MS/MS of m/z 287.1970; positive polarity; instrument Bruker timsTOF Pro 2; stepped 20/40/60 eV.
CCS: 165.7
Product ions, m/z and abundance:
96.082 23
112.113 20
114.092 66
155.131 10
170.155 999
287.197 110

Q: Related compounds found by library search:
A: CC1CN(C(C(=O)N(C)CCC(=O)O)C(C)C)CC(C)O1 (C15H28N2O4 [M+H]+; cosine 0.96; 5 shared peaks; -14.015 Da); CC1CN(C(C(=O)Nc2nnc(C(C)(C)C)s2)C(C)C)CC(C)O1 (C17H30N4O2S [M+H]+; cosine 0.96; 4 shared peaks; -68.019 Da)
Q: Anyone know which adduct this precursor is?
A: [M+H]+
Q: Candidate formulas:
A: C14H26N2O4 (+1.6 ppm), C17H25F3 (-3.9 ppm), C12H23FN6O (-7.0 ppm), C14H26F4O (-7.9 ppm), C14H27ClN4 (-9.4 ppm); 7 CHNOPSFCl formulas within 10 ppm
Q: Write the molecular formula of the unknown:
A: C14H26N2O4
Q: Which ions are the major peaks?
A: 170.155 C10H20NO+, 114.092 C6H12NO+
Q: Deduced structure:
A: CC1CN(C(C(=O)N(C)CC(=O)O)C(C)C)CC(C)O1
Q: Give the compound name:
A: 2-[2-(2,6-dimethylmorpholin-4-yl)-N,3-dimethylbutanamido]acetic acid
